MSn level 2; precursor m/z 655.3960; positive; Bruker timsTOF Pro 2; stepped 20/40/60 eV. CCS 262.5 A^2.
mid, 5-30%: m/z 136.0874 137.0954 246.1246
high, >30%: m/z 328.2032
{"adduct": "[2M+H]+", "neutral_mass": "327.1947", "formula": "C19H25N3O2", "fragments": "328.2032 C19H26N3O2+, 246.1246 C13H16N3O2+, 137.0954 C9H13O+", "smiles": "c1cc(OC2CCCCC2)ccc1OCc1nnc2n1CCCC2"}
